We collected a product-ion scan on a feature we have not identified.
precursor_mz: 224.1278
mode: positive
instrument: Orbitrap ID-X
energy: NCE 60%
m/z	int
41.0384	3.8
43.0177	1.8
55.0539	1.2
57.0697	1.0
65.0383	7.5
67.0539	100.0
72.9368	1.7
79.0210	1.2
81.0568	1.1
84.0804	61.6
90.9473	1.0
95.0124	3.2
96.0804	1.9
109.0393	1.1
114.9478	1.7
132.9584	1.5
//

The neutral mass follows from [M+H]+ as 224.1278 - 1.0073 = 223.1205 Da.
The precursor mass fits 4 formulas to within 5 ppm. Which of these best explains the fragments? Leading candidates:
C10H19F2NS -0.5 ppm, 89%
C12H17NO3 -1.4 ppm, 96%
C7H18ClN5O +2.4 ppm, 38%
C6H18N5O2P +3.2 ppm, 90%
The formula C12H17NO3 best accounts for the observed fragments, at -1.4 ppm and RDBE 5.
Going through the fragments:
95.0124 C5H3O2+, loss of C7H15NO
84.0804 C5H10N+, loss of C7H8O3
67.0539 C5H7+, loss of C7H11NO3
65.0383 C5H5+, loss of C7H13NO3
41.0384 C3H5+, loss of C9H13NO3
Q: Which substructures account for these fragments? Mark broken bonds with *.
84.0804 *NC1(*)CCCC1
67.0539 *C1CC=CC1
65.0383 *C1CC=CC1
Hence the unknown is O=C(NC1(C(=O)O)CCCC1)C1CC=CC1, corresponding to C12H17NO3.
